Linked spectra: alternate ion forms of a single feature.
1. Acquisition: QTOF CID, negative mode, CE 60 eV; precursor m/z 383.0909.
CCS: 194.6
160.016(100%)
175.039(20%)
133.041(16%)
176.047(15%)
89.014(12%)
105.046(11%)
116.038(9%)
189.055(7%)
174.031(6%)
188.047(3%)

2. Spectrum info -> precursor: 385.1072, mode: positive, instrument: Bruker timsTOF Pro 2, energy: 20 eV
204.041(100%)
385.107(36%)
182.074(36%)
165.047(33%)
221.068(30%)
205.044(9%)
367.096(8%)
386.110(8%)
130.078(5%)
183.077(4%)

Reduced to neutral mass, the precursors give 384.0982 from 383.0909 as [M-H]-, 384.0999 from 385.1072 as [M+H]+.
formula	C19H17ClN4O3
fragments	from the [M+H]+ precursor, 367.096 C19H16ClN4O2+, 221.068 C9H9N4O3+, 204.041 C9H6N3O3+, 182.074 C10H13ClN+, 165.047 C10H10Cl+
smiles	Cc1cc(C(=O)NCC2(c3cccc(Cl)c3)CC2)nc2nc(O)[nH]c(=O)c12
name	N-{[1-(3-chlorophenyl)cyclopropyl]methyl}-2-hydroxy-5-methyl-4-oxo-3H,4H-pyrido[2,3-d]pyrimidine-7-carboxamide
